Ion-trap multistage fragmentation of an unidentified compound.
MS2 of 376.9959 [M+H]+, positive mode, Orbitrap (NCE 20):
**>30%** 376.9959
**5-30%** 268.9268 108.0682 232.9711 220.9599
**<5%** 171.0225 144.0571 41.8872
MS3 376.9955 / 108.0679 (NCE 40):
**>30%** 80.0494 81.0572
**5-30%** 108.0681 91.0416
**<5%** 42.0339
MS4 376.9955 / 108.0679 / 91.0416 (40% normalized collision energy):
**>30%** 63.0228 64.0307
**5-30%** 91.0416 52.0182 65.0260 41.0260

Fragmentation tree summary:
C16H14BrN2O2S+, minus C10H6BrO2S gives C6H8N2+, minus H3N gives C6H5N+
FORMULA	C16H13BrN2O2S
SMILES	Cc1cccc(NS(=O)(=O)c2ccc(Br)c3ccccc23)n1
